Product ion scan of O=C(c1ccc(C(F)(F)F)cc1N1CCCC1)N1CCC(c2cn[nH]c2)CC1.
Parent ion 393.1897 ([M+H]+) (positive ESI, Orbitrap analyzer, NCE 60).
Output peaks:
intense (>30%) at m/z 155.073 224.068 [C12H9F3N+] 242.079 [C12H11F3NO+].
moderate (5-30%) at m/z 154.065 [C11H8N+] 177.051 [C11H7F2+] 204.062 [C12H8F2N+].
faint (<5%) at m/z 184.056 197.057 [C11H8F3+] 200.032 [C9H5F3NO+] 203.054 214.047 [C10H7F3NO+].
